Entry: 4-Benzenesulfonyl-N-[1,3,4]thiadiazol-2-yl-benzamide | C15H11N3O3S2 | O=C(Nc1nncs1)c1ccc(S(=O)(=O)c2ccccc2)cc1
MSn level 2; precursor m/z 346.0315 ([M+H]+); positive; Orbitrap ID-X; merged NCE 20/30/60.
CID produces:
data = [(81.0331, 2), (97.0103, 32, "C5H5S+"), (125.0052, 82, "C6H5OS+"), (245.0266, 100, "C13H9O3S+"), (346.0315, 17, "C15H12N3O3S2+")]
